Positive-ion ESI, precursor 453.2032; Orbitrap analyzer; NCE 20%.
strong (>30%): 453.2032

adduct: [M+H]+
formula: C26H24N6O2
